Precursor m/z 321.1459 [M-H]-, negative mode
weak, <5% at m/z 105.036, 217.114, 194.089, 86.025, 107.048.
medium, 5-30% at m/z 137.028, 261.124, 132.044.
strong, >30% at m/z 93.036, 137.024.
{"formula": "C16H22N2O5", "groups": "carboxylic acid, amide, methoxy, tertiary amine, benzene ring, morpholine", "smiles": "COc1ccccc1C(=O)N1CCOC(CN(C)CC(=O)O)C1", "instrument": "Bruker timsTOF Pro 2", "collision_energy": "40 eV", "ccs": "174.8"}
